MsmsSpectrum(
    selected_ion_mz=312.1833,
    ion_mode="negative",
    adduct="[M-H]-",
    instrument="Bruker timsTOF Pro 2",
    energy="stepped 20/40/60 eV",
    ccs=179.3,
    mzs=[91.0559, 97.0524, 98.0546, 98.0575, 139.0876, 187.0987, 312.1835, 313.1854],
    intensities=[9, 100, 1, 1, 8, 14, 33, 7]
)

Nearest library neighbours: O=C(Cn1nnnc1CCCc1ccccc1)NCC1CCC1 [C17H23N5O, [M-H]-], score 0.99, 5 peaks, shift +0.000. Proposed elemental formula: C17H23N5O. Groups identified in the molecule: amide; benzene ring. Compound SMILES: CC(NC(=O)Cn1nnnc1CCCc1ccccc1)C1CC1. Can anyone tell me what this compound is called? N-(1-cyclopropylethyl)-2-[5-(3-phenylpropyl)-1H-1,2,3,4-tetrazol-1-yl]acetamide.
